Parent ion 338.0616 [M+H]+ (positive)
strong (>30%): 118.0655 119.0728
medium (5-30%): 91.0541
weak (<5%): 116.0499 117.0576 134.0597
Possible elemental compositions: C16H16ClNO3S (+1.1 ppm), C10H11N9OS2 (+4.5 ppm), C11H16ClF4NO2S (+5.0 ppm), C17H8F5NO (+5.1 ppm), C12H12ClN7OS (+9.1 ppm); 100 CHNOPSFCl formulas within 10 ppm. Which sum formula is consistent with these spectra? C16H16ClNO3S. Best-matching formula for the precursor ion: C16H17ClNO3S+. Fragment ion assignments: 119.0728 C8H9N+, 118.0655 C8H8N+, 91.0541 C7H7+. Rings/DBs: 9. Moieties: aniline nitrogen, sulfonamide, benzene ring, aryl chloride. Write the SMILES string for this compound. CCOc1ccc(Cl)cc1S(=O)(=O)N1CCc2ccccc21. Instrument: Bruker timsTOF Pro 2. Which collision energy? 60 eV. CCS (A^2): 172.0.
